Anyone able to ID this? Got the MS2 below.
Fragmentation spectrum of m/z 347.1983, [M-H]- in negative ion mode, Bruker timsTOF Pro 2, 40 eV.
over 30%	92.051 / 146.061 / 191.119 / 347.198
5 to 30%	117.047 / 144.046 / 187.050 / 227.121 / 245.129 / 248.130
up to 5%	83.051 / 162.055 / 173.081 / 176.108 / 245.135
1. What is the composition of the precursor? C19H27N2O4-
2. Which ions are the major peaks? 191.119 C11H15N2O-, 146.061 C9H8NO-, 92.051 C6H6N-
3. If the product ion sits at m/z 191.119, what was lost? C8H12O3
4. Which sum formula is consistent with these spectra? C19H28N2O4
5. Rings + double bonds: 7
6. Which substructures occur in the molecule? amide; benzene ring
7. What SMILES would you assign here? CCC(C)NC(=O)c1ccccc1NC(=O)C(C)OCC1CCCO1
